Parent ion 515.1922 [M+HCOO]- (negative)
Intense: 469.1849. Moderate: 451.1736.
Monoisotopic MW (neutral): 470.1941. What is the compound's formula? C26H30O8. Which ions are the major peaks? 469.1849 C26H29O8-. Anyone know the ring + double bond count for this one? 12. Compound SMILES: CCCCCc1cc2cc(O)cc(Oc3c(O)cc(O)c(C(=O)O)c3CCCCC)c2c(=O)o1. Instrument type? Orbitrap ID-X. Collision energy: NCE 20.
